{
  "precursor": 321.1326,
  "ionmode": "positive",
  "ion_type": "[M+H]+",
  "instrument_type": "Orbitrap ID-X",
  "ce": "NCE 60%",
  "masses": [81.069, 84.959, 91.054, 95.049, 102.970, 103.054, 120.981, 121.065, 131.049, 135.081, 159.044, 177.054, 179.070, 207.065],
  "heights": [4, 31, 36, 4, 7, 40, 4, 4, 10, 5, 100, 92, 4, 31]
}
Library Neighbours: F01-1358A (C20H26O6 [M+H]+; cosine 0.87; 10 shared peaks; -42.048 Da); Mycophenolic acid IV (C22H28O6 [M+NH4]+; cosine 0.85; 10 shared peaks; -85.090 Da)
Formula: C17H20O6
Rdbe: 8
Class: Isocoumarans / Isobenzofuranones
Np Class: Polyketides; Cyclic polyketides; Phthalide derivatives
Groups: carboxylic acid, lactone, phenol, methoxy, benzene ring
Name: mycophenolic acid
Smiles: COc1c(C)c2c(c(O)c1CC=C(C)CCC(=O)O)C(=O)OC2
Main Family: Trichocomaceae
